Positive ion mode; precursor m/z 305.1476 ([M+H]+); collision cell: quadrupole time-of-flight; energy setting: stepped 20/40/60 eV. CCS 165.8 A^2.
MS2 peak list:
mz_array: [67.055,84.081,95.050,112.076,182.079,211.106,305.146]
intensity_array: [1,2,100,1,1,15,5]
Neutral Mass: 304.1399
Precursor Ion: C14H20F3N2O2+
Fragments: 211.106 C8H14F3N2O+; 95.050 C6H7O+
Diagnostic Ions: 84.081 = tetrahydropyridinium (piperidine type)
Formula: C14H19F3N2O2
Rdbe: 5
Groups: amide, tertiary amine, piperidine, furan, trifluoromethyl
Smiles: o1c(C)ccc1CN1CCCC(C(=O)NCC(F)(F)F)C1
